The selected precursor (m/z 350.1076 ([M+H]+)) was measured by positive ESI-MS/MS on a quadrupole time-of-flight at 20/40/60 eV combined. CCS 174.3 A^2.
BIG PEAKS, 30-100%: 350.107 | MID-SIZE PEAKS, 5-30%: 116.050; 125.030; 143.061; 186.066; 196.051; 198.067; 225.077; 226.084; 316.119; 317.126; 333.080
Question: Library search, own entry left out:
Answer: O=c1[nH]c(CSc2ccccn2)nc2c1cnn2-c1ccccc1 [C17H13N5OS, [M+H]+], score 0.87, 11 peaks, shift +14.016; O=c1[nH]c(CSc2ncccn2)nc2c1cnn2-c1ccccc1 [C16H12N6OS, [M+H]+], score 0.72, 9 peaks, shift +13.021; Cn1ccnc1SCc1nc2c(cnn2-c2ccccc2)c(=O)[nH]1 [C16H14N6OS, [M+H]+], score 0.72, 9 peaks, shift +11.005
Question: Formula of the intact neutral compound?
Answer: C18H15N5OS
Question: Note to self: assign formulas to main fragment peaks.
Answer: 333.080 C18H13N4OS+; 226.084 C12H10N4O+; 225.077 C12H9N4O+; 196.051 C11H6N3O+; 125.030 C6H7NS+
Question: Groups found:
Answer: thioether, benzene ring, pyridine, pyrazole, pyrimidine
Question: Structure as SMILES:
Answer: c1nn(-c2ccccc2)c2nc(CSc3ccc(C)cn3)[nH]c(=O)c12
